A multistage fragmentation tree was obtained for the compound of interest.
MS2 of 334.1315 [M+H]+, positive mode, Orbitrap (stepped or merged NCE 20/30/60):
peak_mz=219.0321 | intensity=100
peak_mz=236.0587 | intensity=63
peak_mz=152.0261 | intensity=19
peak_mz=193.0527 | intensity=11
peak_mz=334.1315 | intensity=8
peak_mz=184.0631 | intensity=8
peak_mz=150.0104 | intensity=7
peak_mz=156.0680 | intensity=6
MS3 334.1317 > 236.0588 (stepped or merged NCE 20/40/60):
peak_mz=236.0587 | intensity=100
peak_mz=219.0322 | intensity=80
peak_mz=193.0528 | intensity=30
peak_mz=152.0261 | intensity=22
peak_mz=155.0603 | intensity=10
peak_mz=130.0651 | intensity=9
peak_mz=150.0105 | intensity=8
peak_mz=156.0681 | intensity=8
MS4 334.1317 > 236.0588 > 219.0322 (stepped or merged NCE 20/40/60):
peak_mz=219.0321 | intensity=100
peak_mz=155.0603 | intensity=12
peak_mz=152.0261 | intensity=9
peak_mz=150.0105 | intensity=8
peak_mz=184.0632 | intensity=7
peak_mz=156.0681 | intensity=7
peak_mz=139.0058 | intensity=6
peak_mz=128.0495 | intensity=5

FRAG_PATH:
C17H21ClN3O2+ -(C6H10O)-> C11H11ClN3O+ -(H3N)-> C11H8ClN2O+
Neutral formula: C17H20ClN3O2
What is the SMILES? Cc1c(C(=O)NC2(C)CCOCC2)cnn1-c1ccccc1Cl
